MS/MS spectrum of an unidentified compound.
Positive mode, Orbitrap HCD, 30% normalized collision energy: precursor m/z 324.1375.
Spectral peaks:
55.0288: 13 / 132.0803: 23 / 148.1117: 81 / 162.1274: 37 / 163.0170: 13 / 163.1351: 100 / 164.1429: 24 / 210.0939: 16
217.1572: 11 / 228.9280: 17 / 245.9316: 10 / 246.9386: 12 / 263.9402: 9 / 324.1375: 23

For [M+H]+ the neutral molecule weighs 324.1375 - 1.0073 = 323.1302.
Got 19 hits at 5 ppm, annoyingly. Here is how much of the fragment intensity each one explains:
C15H21N3O3S -0.4 ppm, 87%
C9H22N7O2PS +2.8 ppm, 83%
C15H19ClFN5 -3.3 ppm, 79%
C12H22FN3O4S -4.0 ppm, 78%
C10H16F3N7O2 -4.7 ppm, 79%
Going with C15H21N3O3S here - most fragments fit it, -0.4 ppm off, RDBE 7.
Identify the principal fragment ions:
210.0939 C11H16NOS+, loss of C4H6N2O2
164.1429 C11H18N+, loss of C4H4N2O3S
163.1351 C11H17N+, loss of C4H5N2O3S
162.1274 C11H16N+, loss of C4H6N2O3S
148.1117 C10H14N+, loss of C5H8N2O3S
Substructures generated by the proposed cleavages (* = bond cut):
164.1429 *N(C)c1ccc(C(C)(C)C)cc1
163.1351 *N(C)c1ccc(C(C)(C)C)cc1
162.1274 *N(C)c1ccc(C(C)(C)C)cc1
Structure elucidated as Cc1onc(N)c1S(=O)(=O)N(C)c1ccc(C(C)(C)C)cc1; its formula is C15H21N3O3S.
